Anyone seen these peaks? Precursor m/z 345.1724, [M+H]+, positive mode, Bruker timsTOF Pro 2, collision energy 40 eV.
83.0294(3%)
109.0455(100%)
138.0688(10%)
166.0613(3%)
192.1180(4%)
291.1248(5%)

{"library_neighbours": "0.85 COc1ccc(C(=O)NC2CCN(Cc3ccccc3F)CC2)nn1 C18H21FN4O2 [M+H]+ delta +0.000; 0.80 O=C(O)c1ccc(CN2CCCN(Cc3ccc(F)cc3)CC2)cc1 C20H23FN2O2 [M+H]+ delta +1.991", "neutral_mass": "344.1649", "formula": "C18H21FN4O2", "precursor_ion": "C18H22FN4O2+", "fragments": "291.1248 C14H16FN4O2+; 192.1180 C12H15FN+; 109.0455 C7H6F+", "diagnostic_ions": "109.0455 = fluorobenzyl", "smiles": "O=C(C1CCc2n[nH]c(=O)n2C1)N(Cc1ccccc1F)CC1CC1"}
